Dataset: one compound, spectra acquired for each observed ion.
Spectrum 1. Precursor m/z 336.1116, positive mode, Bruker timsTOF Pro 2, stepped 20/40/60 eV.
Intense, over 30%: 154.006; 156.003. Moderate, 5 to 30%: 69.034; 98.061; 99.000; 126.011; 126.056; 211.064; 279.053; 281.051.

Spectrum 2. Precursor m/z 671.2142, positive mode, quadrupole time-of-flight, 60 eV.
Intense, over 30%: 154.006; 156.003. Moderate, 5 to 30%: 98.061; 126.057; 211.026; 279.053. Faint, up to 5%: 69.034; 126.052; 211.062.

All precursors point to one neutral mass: 335.1043 from 336.1116 as [M+H]+, 335.1035 from 671.2142 as [2M+H]+.
FORMULA	C16H18ClN3O3
FRAGMENTS	from the [2M+H]+ precursor, 279.053 C13H12ClN2O3+; 154.006 C7H5ClNO+; 98.061 C5H8NO+; 69.034 C4H5O+
SMILES	c1cc(NC(=O)CNC(=O)C2CC2)cc(Cl)c1C(=O)NC1CC1
